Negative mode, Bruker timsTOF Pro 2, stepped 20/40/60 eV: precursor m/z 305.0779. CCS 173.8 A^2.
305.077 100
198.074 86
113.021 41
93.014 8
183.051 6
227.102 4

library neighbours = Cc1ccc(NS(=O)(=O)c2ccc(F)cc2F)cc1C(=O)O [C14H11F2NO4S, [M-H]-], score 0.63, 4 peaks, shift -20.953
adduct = [M-H]-
candidate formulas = C12H16F2N2O3S (+0.7 ppm), C10H18F3O5P (+2.6 ppm), C12H11FN6O3 (-8.1 ppm), C12H16F6S (-8.2 ppm); 65 CHNOPSFCl formulas within 10 ppm
formula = C12H16F2N2O3S
fragments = 198.074 C10H10F2NO-, 113.021 C6H3F2-, 93.014 C6H2F-
smiles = CC(NC(=O)CCNS(C)(=O)=O)c1ccc(F)c(F)c1
